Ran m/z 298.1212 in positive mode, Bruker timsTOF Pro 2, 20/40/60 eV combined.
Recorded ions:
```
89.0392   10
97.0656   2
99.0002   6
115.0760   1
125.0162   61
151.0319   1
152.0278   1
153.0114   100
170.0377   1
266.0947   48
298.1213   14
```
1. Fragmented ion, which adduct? [M+H]+
2. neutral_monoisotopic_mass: 297.1132
3. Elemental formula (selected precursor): C15H21ClNO3+
4. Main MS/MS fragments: 266.0947 C14H17ClNO2+, 153.0114 C8H6ClO+, 125.0162 C7H6Cl+, 89.0392 C7H5+
5. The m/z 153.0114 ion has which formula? C8H6ClO+
6. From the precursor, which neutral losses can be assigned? CH4O (methanol) to 266.0947
7. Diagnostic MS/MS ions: 125.0162 = chlorobenzyl
8. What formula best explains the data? C15H20ClNO3
9. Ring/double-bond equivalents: 6
10. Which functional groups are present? amide, methoxy, benzene ring, aryl chloride
11. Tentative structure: COCC(NC(=O)c1ccc(Cl)cc1C)C1CCCO1
